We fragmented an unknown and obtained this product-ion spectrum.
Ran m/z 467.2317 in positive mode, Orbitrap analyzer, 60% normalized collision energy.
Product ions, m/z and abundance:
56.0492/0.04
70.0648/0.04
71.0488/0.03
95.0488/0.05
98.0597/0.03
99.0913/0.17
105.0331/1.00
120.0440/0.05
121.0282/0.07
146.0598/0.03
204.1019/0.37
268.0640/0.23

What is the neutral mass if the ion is [M+H]+? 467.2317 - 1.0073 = 466.2244 Da.
Elemental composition C22H34N4O5S (-1.2 ppm, RDBE 8), picked from 93 formulas within 5 ppm.
Explaining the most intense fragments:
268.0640 C12H14NO4S+, loss of C10H21N3O
120.0440 C7H6NO+, loss of C15H29N3O4S
105.0331 C7H5O+, loss of C15H30N4O4S; benzoyl
99.0913 C5H11N2+, loss of C17H24N2O5S
95.0488 C6H7O+, loss of C16H28N4O4S
Pieces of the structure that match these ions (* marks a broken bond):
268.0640 *C(=O)c1ccc(S(=O)(=O)NCC2CCCO2)cc1
105.0331 *C(=O)c1ccc(*)cc1
99.0913 *CN1CCN(*)CC1
Confirmed: CCC(C)NC(=O)CN1CCN(C(=O)c2ccc(S(=O)(=O)NCC3CCCO3)cc2)CC1 (C22H34N4O5S).
